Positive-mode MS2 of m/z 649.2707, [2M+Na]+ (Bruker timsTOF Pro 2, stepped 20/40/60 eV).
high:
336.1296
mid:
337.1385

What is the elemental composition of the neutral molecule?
C15H18F3N3O
Annotated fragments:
336.1296 C15H18F3N3NaO+
